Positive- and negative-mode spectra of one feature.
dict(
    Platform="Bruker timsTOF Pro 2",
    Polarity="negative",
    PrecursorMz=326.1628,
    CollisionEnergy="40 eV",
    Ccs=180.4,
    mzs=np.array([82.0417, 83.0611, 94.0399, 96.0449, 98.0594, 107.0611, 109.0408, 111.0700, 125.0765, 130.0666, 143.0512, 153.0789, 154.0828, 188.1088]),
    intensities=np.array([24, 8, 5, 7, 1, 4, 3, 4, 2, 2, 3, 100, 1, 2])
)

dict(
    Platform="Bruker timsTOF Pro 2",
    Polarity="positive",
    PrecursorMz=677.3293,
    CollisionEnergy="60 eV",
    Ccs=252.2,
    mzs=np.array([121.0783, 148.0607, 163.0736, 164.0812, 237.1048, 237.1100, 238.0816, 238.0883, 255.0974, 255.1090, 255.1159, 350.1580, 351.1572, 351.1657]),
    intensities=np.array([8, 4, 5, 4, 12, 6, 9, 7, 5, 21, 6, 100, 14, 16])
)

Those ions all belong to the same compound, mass 327.1701 from 326.1628 as [M-H]-, 327.1700 from 677.3293 as [2M+Na]+.
Composition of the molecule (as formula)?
C17H21N5O2
Assign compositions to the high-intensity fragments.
from the [M-H]- precursor, 153.0789 C6H9N4O-, 96.0449 C5H6NO-, 94.0399 C4H4N3-, 83.0611 C4H7N2-, 82.0417 C3H4N3-
Structure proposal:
c12ccccc1C(CC(=O)NCc1cnnn1C)N(C(C)=O)CC2
